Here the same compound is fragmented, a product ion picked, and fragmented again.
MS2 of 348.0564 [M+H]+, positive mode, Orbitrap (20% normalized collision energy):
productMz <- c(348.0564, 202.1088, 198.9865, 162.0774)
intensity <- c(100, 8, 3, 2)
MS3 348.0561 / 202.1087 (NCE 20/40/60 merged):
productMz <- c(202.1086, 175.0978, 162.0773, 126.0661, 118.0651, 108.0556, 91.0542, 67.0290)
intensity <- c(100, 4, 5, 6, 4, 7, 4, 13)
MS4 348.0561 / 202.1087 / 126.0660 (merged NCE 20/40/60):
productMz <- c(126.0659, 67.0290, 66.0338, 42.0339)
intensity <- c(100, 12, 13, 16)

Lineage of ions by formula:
C13H15BrN7+, minus C3H3BrN2 gives C10H12N5+
FORMULA: C13H14BrN7
SMILES: Cc1cc(N2CC(Cn3cc(Br)cn3)C2)n2ncnc2n1
